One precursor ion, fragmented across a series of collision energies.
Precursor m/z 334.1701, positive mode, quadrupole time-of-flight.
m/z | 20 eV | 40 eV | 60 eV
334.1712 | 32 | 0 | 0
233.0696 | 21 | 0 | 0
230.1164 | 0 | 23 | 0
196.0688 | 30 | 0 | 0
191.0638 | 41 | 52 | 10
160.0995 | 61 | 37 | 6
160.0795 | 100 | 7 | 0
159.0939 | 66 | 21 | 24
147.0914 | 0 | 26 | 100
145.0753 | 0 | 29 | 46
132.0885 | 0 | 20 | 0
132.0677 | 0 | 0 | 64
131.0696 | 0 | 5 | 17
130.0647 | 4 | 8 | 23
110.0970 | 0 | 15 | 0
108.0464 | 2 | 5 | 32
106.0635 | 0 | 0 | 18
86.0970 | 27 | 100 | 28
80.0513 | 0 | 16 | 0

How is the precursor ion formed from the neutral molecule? [M+H]+. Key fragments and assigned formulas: 160.0795 C7H14NOS+, 86.0970 C5H12N+. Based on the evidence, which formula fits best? C16H23N5OS. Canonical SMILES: CCN(CC)C(=O)CSCc1nnnn1-c1c(C)cccc1C.
